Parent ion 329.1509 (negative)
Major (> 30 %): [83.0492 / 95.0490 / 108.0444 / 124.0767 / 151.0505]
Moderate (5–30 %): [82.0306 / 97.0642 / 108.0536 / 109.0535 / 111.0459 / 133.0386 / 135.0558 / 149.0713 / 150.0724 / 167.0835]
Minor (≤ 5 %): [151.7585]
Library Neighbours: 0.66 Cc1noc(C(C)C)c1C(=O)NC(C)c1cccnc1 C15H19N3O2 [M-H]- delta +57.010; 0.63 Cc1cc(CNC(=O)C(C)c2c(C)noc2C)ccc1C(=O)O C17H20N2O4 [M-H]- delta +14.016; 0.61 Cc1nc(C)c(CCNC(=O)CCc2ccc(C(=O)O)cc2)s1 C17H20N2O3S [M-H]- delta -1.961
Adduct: [M-H]-
Neutral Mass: 330.1580
Candidate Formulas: C18H22N2O4 (+0.7 ppm), C14H26F3O3P (+3.1 ppm), C17H27ClO4 (-4.9 ppm), C18H22F4O (-7.6 ppm); 48 CHNOPSFCl formulas within 10 ppm
Formula: C18H22N2O4
Precursor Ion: C18H21N2O4-
Smiles: O=C(NCC(C)(C(=O)O)c1ccccc1)c1c(C)noc1C(C)C
Instrument: Bruker timsTOF Pro 2
Collision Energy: 60 eV
Ccs: 178.1
